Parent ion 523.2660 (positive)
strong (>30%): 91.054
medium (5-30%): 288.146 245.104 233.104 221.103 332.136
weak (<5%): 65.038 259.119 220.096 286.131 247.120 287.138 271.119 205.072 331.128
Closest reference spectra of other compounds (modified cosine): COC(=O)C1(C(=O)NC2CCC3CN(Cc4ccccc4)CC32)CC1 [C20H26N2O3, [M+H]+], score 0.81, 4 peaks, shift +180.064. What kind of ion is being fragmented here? [M+H]+. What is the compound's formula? C27H34N6O5. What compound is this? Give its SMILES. COc1cc2nc(N3CCN(C(=O)OCc4ccccc4)C(C(=O)NC(C)(C)C)C3)nc(N)c2cc1OC. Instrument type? Orbitrap ID-X. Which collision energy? NCE 60%.
